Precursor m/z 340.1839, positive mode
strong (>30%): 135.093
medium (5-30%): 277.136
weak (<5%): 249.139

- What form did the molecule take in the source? [M+H]+
- Which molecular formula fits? C17H23F2N3O2
- SMILES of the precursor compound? CC(NC(=O)NCC1(c2ccc(F)cc2)CCC1)C(=O)NCCF
- MS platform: Bruker timsTOF Pro 2
- Collision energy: 20 eV
- CCS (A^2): 173.2
